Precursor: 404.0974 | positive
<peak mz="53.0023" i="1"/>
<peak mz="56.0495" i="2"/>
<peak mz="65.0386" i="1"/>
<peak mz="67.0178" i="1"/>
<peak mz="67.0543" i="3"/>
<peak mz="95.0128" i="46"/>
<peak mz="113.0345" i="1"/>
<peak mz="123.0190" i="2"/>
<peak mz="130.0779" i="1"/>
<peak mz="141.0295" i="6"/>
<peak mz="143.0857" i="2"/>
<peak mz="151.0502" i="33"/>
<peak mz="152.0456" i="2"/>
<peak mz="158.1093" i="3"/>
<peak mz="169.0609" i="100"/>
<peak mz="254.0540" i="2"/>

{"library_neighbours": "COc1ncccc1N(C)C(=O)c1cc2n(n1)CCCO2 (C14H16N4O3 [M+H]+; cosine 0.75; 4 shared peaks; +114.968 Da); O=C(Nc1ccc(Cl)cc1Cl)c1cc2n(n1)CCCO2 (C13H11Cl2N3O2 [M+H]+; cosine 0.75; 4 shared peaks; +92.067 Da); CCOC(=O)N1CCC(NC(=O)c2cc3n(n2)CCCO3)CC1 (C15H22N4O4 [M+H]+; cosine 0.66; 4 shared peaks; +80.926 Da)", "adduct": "[M+H]+", "formula": "C19H22BrN3O2", "name": "6-[4-(4-bromophenyl)-4-methylpiperidine-1-carbonyl]-2-ethyl-2,3-dihydropyridazin-3-one", "smiles": "CCn1nc(C(=O)N2CCC(C)(c3ccc(Br)cc3)CC2)ccc1=O", "instrument": "Orbitrap ID-X", "collision_energy": "45% (normalized)"}
